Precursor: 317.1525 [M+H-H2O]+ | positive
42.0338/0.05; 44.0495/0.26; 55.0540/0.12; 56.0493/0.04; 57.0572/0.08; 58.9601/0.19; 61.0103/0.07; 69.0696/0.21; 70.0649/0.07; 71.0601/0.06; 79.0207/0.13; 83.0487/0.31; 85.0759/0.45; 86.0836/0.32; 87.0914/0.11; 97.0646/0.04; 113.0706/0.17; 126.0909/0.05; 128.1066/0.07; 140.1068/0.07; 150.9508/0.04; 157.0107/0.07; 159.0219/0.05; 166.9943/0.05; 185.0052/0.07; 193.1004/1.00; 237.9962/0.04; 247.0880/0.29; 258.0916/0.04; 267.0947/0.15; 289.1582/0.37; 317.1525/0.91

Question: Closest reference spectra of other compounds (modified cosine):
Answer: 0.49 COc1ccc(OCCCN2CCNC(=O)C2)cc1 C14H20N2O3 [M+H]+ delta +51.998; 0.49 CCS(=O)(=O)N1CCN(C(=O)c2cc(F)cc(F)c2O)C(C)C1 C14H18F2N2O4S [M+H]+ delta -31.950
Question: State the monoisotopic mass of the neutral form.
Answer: 334.1562
Question: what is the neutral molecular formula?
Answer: C14H26N2O5S
Question: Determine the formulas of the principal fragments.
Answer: 289.1582 C13H25N2O3S+, 193.1004 C7H17N2O2S+, 86.0836 C4H10N2+, 85.0759 C4H9N2+, 83.0487 C5H7O+
Question: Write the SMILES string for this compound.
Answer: CCCS(=O)(=O)N1CCN(C(=O)CC(C)(C)CC(=O)O)CC1
Question: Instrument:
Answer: Orbitrap ID-X, MSn scans merged into one pseudo-MS2
Question: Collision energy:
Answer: stepped or merged NCE 20/40/45/60
